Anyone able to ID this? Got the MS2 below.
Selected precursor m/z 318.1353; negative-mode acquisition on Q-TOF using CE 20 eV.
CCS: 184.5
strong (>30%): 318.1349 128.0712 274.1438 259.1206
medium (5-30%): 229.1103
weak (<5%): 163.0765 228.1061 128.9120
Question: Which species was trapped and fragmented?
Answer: [M-H]-
Question: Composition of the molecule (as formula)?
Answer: C17H21NO5
Question: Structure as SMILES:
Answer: C1C(C(=O)O)CCCN1C(=O)C1COc2ccc(OC)cc2C1
